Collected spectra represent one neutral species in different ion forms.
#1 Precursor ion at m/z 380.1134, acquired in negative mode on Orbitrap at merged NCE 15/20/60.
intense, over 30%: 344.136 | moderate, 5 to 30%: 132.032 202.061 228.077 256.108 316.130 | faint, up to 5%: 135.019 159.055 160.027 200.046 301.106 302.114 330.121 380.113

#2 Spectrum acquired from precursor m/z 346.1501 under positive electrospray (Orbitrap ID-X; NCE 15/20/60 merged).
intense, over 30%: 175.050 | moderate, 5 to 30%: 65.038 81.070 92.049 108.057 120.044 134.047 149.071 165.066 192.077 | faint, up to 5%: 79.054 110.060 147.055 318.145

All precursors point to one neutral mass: 345.1440 from 380.1134 as [M+Cl]-, 345.1428 from 346.1501 as [M+H]+.
- Based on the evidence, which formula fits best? C16H19N5O4
- Major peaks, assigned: from the [M+H]+ precursor, 120.044 C7H6NO+; 92.049 C6H6N+; 81.070 C6H9+; 79.054 C6H7+; 65.038 C5H5+
- Identify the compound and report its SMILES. COc1ccc(C(=O)NC2CCC(C(=O)O)CC2)cc1-n1cnnn1
